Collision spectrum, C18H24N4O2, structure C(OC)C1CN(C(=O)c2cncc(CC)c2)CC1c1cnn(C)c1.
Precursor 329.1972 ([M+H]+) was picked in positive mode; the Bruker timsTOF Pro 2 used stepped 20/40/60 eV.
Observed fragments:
{77.0380, 10} "C6H5+", {78.0349, 4} "C5H4N+", {79.0540, 9} "C6H7+", {80.0507, 4} "C5H6N+", {93.0573, 15} "C6H7N+", {95.0605, 4} "C5H7N2+",
{106.0653, 46} "C7H8N+", {108.0808, 7} "C7H10N+", {134.0605, 41} "C8H8NO+", {136.0761, 36} "C8H10NO+", {147.0919, 4} "C9H11N2+", {162.1027, 3} "C9H12N3+",
{163.0872, 3} "C9H11N2O+", {194.1285, 3} "C10H16N3O+", {297.1704, 3} "C17H21N4O+", {329.1980, 100} "C18H25N4O2+"
Ion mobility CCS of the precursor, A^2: 187.6
